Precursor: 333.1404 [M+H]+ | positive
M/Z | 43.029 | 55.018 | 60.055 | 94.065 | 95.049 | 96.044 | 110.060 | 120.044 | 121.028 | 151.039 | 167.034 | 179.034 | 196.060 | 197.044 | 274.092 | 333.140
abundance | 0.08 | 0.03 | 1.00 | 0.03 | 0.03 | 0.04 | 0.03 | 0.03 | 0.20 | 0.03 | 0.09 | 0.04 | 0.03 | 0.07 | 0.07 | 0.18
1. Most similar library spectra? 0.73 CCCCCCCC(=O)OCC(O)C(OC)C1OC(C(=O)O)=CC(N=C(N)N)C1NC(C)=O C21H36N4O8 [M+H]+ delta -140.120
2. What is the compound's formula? C12H20N4O7
3. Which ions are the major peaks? 274.092 C11H16NO7+; 197.044 C9H9O5+; 167.034 C8H7O4+; 60.055 CH6N3+; 43.029 CH3N2+
4. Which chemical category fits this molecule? Carboxylic acid derivatives
5. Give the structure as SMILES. CC(=O)NC1C(N=C(N)N)C=C(C(=O)O)OC1C(O)C(O)CO
6. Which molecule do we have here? Zanamivir
7. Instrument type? Orbitrap ID-X
8. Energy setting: merged NCE 20/30/60
